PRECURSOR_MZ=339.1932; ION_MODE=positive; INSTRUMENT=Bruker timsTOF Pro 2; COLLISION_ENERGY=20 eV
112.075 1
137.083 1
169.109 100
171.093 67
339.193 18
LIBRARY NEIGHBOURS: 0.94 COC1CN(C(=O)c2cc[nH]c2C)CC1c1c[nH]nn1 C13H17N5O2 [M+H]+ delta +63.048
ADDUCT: [M+H]+
FORMULA: C18H22N6O
FRAGMENTS: 171.093 C11H11N2+; 169.109 C7H13N4O+
GROUPS: methoxy, tertiary amine, benzene ring, pyrrolidine, pyrazole
SMILES: COC1CN(Cc2cn[nH]c2-c2cccc(C)c2)CC1c1c[nH]nn1
